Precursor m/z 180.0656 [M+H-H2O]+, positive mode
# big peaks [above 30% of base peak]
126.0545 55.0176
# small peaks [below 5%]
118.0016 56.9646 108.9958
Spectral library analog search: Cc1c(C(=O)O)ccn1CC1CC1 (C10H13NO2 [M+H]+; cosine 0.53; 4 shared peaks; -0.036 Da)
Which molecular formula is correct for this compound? C9H11NO4
Which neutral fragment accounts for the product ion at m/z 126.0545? C3H2O
SMILES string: C(Cn1c(C)cc(O)cc1=O)C(=O)O
Instrument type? Orbitrap ID-X
Energy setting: 30% (normalized)
